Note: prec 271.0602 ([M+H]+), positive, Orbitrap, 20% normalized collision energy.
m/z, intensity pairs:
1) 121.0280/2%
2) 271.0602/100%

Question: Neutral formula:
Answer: C15H10O5
Question: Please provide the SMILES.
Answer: O=c1cc(-c2ccc(O)c(O)c2O)oc2ccccc12
Question: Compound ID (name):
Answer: 2-D08
